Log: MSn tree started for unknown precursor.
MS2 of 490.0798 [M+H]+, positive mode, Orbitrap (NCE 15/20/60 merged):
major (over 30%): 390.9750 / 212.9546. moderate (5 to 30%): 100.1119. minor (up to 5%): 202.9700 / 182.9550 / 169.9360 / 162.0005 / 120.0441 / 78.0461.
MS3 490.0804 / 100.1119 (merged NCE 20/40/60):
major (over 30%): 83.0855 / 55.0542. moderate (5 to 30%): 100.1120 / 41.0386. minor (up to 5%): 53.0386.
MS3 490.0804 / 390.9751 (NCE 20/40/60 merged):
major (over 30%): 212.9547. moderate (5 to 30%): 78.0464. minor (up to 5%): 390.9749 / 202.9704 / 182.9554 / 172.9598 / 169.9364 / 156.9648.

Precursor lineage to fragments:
C22H25BrN3O3S+, minus C16H11BrN2O3S gives C6H14N+
C22H25BrN3O3S+, minus C6H13N gives C16H12BrN2O3S+
{"formula": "C22H24BrN3O3S", "smiles": "S=C(NC(=O)c1ccc(OC)c(Br)c1)Nc1ccccc1C(=O)NC1CCCCC1", "name": "3-bromo-N-[[2-(cyclohexylcarbamoyl)phenyl]carbamothioyl]-4-methoxybenzamide"}
